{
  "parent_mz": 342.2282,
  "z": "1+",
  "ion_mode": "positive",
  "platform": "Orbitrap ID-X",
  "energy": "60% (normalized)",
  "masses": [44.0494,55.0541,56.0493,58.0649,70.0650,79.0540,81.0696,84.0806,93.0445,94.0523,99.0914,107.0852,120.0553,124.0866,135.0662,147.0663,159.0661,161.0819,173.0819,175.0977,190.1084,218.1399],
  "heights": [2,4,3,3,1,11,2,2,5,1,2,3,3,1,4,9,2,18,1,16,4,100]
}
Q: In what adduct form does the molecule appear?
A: [M+H]+
Q: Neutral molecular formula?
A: C19H27N5O
Q: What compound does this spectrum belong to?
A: 3-CYCLOPENTYL-1-(4-{[1,2,4]TRIAZOLO[4,3-A]PYRIDIN-3-YL}-1,4-DIAZEPAN-1-YL)PROPAN-1-ONE
Q: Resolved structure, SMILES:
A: O=C(CCC1CCCC1)N1CCCN(c2nnc3ccccn23)CC1
